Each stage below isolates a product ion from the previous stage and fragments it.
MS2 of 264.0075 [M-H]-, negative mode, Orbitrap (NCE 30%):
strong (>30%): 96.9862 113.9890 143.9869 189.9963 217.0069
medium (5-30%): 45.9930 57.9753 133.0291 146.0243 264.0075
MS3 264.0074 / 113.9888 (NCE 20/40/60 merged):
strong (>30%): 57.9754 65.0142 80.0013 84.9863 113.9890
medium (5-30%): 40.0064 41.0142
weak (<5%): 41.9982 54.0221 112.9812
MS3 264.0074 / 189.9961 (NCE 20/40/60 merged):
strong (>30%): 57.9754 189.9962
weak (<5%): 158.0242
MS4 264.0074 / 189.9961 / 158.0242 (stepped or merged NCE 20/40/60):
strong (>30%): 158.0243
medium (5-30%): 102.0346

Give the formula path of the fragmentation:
C10H6N3O4S-, minus C7H4NO3 gives C3H2N2OS-
- Which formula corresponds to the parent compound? C10H7N3O4S
- What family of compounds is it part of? Benzene and substituted derivatives / Benzoic acids and derivatives
- Give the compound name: Tizoxanide
- Structure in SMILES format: O=C(Nc1ncc([N+](=O)[O-])s1)c1ccccc1O
